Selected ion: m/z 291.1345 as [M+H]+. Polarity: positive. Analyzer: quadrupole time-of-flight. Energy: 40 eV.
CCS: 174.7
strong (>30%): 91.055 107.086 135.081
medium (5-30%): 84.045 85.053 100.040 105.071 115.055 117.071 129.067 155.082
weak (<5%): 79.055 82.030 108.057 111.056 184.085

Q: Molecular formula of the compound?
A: C15H18N2O4
Q: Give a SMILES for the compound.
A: Cc1ccc(OC(C)C(=O)N2CC3(CNC(=O)O3)C2)cc1
Q: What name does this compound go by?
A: 2-[2-(4-methylphenoxy)propanoyl]-5-oxa-2,7-diazaspiro[3.4]octan-6-one
